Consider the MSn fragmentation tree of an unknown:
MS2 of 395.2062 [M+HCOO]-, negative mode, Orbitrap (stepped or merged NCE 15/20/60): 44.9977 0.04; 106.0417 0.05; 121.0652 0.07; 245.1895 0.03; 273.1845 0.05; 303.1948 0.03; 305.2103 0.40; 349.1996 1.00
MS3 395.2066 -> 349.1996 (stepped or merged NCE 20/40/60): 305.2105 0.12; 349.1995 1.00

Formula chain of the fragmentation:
C21H31O7- -(CH2O2)-> C20H29O5-
FORMULA: C20H30O5
SMILES: CC1C2=CC(=O)OC2(O)CC2C1C(O)CC1C(C)(CO)CCCC21C
